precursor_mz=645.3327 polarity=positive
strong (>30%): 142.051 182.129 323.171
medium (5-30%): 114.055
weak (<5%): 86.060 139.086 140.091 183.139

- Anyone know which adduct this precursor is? [2M+H]+
- Monoisotopic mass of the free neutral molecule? 322.1641
- Proposed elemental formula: C15H22N4O4
- Top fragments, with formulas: 323.171 C15H23N4O4+; 182.129 C9H16N3O+; 142.051 C6H8NO3+
- Top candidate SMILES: Cc1nnc(C2CCCN(C(=O)CN3CCOCC3=O)C2C)o1
- Compound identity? 4-{2-[(2S,3S)-2-methyl-3-(5-methyl-1,3,4-oxadiazol-2-yl)piperidin-1-yl]-2-oxoethyl}morpholin-3-one
- MS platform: Bruker timsTOF Pro 2
- Collision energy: 40 eV
- Collision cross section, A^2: 238.7
